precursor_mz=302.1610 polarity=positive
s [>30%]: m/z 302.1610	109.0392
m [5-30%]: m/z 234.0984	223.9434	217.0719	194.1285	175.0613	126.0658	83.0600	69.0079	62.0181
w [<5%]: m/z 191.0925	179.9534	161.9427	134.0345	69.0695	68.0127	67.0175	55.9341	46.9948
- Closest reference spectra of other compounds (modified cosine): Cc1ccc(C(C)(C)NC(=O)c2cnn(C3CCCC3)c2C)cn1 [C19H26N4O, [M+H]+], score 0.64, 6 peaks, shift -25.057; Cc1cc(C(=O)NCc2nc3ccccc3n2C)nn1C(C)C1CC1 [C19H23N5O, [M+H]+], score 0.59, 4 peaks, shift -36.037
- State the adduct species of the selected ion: [M+H]+
- Anyone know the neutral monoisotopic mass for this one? 301.1539
- What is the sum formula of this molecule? C15H19N5O2
- Write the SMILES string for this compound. O=C(NC1CCCC1)c1cnn(-c2nc(=O)cc(C)[nH]2)c1C
- Instrument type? Orbitrap ID-X
- CE: stepped or merged NCE 20/45/60
